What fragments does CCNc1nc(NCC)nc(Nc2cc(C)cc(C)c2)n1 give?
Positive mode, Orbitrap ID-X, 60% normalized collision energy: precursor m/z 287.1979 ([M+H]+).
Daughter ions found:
MAJOR [above 30% of base peak]: m/z 172.0865
MODERATE [5-30%]: m/z 43.0289 68.0239 71.0600 96.0552 105.0695 113.0818 123.0800 124.0865 141.1131 147.0913 189.1132 200.1178 217.1445
MINOR [below 5%]: m/z 79.0538 132.0678 133.0756
